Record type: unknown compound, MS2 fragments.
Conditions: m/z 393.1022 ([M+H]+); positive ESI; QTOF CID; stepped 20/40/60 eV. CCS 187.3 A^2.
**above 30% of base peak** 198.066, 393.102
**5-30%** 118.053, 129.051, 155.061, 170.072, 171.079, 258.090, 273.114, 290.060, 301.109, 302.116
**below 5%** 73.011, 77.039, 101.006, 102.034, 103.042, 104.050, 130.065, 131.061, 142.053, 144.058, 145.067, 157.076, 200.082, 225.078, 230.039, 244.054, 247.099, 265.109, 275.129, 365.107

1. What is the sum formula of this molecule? C20H16N4O3S
2. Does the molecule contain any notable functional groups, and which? carboxylic acid; thioether; benzene ring; pyrimidine
3. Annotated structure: CC(SCC(=O)O)c1nc2ccccc2c2nc(=O)c(-c3ccccc3)nn12
